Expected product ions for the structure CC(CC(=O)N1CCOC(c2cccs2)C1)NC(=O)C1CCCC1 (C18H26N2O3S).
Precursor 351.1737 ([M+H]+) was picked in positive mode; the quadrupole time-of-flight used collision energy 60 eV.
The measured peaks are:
69.071, 42; 86.061, 100; 97.011, 50; 97.065, 21; 99.027, 27;
114.092, 73; 125.030, 51; 170.064, 74
CCS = 187.7
